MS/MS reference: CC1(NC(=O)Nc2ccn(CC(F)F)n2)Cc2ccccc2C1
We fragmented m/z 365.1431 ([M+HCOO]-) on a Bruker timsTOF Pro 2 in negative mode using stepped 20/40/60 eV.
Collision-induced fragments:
high, > 30 %: [319.1376 [C16H17F2N4O-],106.0396 [C5H4N3-],146.0562,146.0524 [C5H6F2N3-]]
mid, 5–30 %: [81.0336 [C5H5O-],189.0570]
low, ≤ 5 %: [190.1230]
Ion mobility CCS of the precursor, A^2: 192.5
